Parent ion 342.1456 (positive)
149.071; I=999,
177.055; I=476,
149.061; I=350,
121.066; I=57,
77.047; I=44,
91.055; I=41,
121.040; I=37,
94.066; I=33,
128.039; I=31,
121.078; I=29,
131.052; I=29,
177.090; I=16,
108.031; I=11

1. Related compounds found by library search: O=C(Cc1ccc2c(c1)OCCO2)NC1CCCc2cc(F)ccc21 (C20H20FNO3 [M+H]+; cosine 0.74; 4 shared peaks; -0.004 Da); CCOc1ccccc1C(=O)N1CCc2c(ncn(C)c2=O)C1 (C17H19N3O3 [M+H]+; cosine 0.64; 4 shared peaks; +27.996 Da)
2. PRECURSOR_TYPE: [M+H]+
3. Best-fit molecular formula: C18H19N3O4
4. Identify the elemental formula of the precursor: C18H20N3O4+
5. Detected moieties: carboxylic acid; amide; benzene ring; pyrazole
6. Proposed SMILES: O=C(NC(C(=O)O)c1ccc2c(c1)CCO2)c1cnn2c1CCCC2
7. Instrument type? Bruker timsTOF Pro 2
8. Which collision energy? 40 eV
9. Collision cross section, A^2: 184.3
